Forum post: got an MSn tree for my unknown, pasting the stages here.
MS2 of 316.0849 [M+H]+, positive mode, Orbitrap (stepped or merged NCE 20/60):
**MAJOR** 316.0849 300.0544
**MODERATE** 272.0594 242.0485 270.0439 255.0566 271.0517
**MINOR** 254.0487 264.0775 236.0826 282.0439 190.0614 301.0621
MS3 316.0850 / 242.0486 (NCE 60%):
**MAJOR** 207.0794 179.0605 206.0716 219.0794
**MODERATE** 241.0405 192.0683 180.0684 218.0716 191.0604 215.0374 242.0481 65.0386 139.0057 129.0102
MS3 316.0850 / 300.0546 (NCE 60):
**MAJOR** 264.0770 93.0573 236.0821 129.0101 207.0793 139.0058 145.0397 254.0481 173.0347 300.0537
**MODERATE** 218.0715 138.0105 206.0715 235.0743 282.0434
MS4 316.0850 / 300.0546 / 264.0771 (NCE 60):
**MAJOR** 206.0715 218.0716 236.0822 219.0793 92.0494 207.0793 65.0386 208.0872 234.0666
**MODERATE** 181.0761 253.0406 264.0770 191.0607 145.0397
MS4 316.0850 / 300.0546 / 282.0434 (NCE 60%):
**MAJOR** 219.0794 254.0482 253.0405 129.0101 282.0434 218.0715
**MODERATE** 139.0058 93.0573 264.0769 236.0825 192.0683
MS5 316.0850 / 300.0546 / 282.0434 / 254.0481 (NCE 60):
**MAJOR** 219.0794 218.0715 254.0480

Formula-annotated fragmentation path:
C16H15ClN3O2+, minus C3H6O2 gives C13H9ClN3+
C16H15ClN3O2+, minus CH4 gives C15H11ClN3O2+, minus ClH gives C15H10N3O2+
C16H15ClN3O2+, minus CH4 gives C15H11ClN3O2+, minus H2O gives C15H9ClN3O+, minus CO gives C14H9ClN3+
Neutral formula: C16H14ClN3O2. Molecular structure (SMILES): COc1cc2ncnc(Nc3cccc(Cl)c3)c2cc1OC. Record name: Tyrphostin.
